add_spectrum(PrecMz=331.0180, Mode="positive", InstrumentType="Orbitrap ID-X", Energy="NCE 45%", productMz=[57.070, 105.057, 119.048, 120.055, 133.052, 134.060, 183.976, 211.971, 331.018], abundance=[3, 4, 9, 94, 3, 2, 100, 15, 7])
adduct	[M+H]+
formula	C14H11BrN4O
smiles	Cc1ccc(NC(=O)c2ccc3nccn3n2)c(Br)c1
